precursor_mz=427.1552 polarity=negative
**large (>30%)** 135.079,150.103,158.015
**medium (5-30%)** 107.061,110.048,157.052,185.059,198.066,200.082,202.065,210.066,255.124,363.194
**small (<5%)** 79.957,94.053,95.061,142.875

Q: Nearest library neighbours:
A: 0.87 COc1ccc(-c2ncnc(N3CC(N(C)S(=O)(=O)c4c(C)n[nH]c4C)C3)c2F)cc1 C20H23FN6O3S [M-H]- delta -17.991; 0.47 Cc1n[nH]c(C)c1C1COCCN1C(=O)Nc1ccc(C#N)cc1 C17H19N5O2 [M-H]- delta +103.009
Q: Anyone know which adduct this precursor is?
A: [M-H]-
Q: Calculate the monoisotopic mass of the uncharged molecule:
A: 428.1631
Q: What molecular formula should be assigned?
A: C20H24N6O3S
Q: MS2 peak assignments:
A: 202.065 C7H12N3O2S-; 135.079 C7H9N3-; 95.061 C5H7N2-
Q: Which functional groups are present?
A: methoxy, sulfonamide, benzene ring, pyrazole
Q: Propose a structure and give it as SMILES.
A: c1(S(=O)(=O)N(C)C2CN(c3ccc(-c4ccccc4OC)nn3)C2)c(C)n[nH]c1C
Q: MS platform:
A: Orbitrap ID-X
Q: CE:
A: NCE 45
